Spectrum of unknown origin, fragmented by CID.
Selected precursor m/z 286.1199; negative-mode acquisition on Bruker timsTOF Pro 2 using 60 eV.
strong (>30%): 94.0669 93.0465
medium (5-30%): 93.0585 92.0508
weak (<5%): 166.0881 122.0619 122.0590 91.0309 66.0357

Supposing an [M-H]- ion, M works out to 286.1199 + 1.0073 = 287.1272 Da.
Formula: C15H17N3O3, +0.6 ppm, RDBE 9 (one of 29 candidates at 10 ppm).
The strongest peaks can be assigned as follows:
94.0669 C6H8N-, loss of C9H8N2O3
93.0585 C6H7N-, loss of C9H9N2O3
93.0465 C5H5N2-, loss of C10H11NO3
92.0508 C6H6N-, loss of C9H10N2O3
Matched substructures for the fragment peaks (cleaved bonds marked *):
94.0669 *c1[nH]c(C)c(*)c1C
93.0585 *c1[nH]c(C)c(*)c1C
93.0465 *Nc1cccnc1
92.0508 *c1[nH]c(C)c(*)c1C
Structure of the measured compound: ethyl 2,4-dimethyl-5-[(pyridin-3-yl)carbamoyl]-1H-pyrrole-3-carboxylate, C15H17N3O3, CCOC(=O)c1c(C)[nH]c(C(=O)Nc2cccnc2)c1C.
